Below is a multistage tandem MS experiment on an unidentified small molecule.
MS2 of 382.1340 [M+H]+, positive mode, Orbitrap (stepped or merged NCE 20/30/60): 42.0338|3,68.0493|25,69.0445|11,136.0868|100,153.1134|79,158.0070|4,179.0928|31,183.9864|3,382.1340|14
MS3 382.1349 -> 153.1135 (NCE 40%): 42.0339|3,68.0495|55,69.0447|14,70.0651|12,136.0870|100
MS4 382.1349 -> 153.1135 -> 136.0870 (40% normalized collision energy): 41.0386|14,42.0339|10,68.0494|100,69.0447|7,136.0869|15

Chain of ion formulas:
C16H21FN5O3S+ -(C9H8FNO3S)-> C7H13N4+ -(H3N)-> C7H10N3+
Question: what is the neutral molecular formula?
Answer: C16H20FN5O3S
Question: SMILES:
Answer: c1cc(F)cc(S(=O)(=O)CC)c1NC(=O)NC1CCCn2nc(C)nc21
